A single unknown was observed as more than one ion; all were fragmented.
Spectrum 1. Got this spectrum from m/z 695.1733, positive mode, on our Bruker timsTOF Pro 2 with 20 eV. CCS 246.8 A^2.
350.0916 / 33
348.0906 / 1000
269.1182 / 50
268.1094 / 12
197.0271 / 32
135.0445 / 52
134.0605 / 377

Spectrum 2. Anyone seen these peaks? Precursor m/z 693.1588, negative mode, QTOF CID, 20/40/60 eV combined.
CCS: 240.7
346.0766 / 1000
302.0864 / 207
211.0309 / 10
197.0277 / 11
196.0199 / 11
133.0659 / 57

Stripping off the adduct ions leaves 347.0830 from 695.1733 as [2M+H]+; 347.0830 from 693.1588 as [2M-H]-.
1. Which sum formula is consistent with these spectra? C17H17NO5S
2. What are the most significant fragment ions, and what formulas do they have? from the [2M+H]+ precursor, 348.0906 C17H18NO5S+, 197.0271 C9H9O3S+, 135.0445 C8H7O2+, 134.0605 C8H8NO+
3. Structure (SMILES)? O=C(O)c1cccc(CNS(=O)(=O)c2ccc3c(c2)CCCO3)c1
